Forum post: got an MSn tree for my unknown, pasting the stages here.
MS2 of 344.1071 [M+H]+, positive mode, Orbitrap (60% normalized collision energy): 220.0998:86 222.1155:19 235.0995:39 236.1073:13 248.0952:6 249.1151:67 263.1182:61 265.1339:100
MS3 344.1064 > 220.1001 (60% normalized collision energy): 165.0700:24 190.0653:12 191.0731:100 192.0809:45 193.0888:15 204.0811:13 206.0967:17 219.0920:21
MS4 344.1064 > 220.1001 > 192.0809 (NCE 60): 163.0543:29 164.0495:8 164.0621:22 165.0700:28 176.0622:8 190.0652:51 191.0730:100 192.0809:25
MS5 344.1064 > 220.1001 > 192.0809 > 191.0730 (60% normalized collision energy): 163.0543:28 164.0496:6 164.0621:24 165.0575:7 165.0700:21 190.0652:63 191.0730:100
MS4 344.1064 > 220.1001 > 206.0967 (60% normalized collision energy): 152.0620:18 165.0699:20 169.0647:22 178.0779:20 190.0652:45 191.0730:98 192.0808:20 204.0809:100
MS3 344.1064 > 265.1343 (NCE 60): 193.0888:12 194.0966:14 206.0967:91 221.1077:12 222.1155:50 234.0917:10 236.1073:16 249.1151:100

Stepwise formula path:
C17H18N3O3S+ -(HNO2S)-> C17H17N2O+
Which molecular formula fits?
C17H17N3O3S
Write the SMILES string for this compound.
c1(OC)ccc2c(-c3ccc(CNS(N)(=O)=O)cc3)ccnc2c1
Putative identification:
Enpp-1-IN-1
